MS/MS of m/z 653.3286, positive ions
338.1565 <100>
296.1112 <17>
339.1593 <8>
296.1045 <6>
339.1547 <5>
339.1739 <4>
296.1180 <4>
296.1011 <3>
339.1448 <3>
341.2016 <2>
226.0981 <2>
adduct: [2M+Na]+
formula: C16H21N5O2
smiles: c1ncc(C(=O)N2CC3CCCC3(c3nc(C(C)C)no3)C2)[nH]1
instrument: Bruker timsTOF Pro 2
collision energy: 60 eV
ccs: 262.3
